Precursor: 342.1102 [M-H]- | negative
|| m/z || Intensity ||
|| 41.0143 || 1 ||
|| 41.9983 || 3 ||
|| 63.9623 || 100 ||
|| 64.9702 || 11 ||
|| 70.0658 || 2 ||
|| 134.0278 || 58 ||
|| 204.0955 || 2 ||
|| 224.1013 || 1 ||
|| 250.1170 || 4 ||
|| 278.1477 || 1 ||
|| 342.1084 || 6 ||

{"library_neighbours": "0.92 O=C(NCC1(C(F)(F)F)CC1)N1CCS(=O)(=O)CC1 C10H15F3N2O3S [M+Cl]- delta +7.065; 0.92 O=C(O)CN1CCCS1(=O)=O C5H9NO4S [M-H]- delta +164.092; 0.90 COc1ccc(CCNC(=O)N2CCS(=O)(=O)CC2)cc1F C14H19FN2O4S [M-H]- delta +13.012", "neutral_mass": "343.1177", "formula": "C12H20F3N3O3S", "diagnostic_ions": "41.9983 = cyanate", "smiles": "O=C(NCC1CCN(CC(F)(F)F)C1)N1CCS(=O)(=O)CC1", "instrument": "Orbitrap ID-X, MSn scans merged into one pseudo-MS2", "collision_energy": "merged NCE 20/30/40/60"}
